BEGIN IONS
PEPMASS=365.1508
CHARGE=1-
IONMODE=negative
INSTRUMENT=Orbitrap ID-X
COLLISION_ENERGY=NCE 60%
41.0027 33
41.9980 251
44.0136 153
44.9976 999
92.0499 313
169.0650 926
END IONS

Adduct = [M+HCOO]-
Formula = C20H20N2O2
Groups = alcohol; urea; benzene ring
Smiles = O=C(NCCC(O)c1cccc2ccccc12)Nc1ccccc1
